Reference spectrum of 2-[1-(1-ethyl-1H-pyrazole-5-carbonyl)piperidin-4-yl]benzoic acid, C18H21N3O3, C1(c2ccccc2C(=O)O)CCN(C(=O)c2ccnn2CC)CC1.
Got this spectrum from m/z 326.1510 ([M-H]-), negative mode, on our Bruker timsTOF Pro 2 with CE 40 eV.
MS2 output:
67.0310 100 C3H3N2-
68.0506 7 C4H6N-
95.0620 18 C5H7N2-
108.0446 5 C6H6NO-
158.0966 4 C11H12N-
159.0822 4 C11H11O-
164.0840 32 C8H10N3O-
186.0920 44 C12H12NO-
Collision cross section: 181.8
